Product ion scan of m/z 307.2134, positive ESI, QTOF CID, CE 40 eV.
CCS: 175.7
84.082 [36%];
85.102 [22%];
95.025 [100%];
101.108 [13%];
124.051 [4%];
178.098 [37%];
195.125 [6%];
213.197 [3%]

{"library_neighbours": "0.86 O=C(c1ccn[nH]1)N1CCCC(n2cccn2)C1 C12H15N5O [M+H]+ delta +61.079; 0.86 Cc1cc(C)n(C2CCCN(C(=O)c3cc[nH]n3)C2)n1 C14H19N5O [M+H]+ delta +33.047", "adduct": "[M+H]+", "formula": "C16H26N4O2", "precursor_ion": "C16H27N4O2+", "fragments": "178.098 C9H12N3O+; 95.025 C4H3N2O+; 84.082 C5H10N+", "smiles": "CC(C(=O)NC1CCN(C(=O)c2cn[nH]c2)CC1)C(C)(C)C"}
